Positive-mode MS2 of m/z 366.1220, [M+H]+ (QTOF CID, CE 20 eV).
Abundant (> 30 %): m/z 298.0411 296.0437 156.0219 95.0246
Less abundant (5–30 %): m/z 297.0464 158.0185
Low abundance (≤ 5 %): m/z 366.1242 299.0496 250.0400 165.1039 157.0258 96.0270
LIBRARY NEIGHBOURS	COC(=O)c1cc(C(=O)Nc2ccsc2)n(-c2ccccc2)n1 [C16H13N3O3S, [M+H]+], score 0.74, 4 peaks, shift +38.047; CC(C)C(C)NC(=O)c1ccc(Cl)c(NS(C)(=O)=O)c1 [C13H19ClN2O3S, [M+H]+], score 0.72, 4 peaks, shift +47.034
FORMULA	C17H20ClN3O4
GROUPS	carboxylic acid; amide; benzene ring; pyrazole; aryl chloride
SMILES	CCC(CC)n1nccc1C(=O)Nc1ccc(OCC(=O)O)c(Cl)c1
